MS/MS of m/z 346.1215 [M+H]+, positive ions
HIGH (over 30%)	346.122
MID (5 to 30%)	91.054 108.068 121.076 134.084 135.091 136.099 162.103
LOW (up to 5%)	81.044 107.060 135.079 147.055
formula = C17H19N3O3S
fragments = 162.103 C9H12N3+, 136.099 C8H12N2+, 135.091 C8H11N2+, 134.084 C8H10N2+, 121.076 C7H9N2+, 108.068 C6H8N2+, 107.060 C6H7N2+, 91.054 C7H7+
smiles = CC(=O)c1ccc(S(=O)(=O)N2CCn3nc(C4CC4)cc3C2)cc1
instrument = Orbitrap ID-X
collision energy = stepped or merged NCE 15/20/45/60
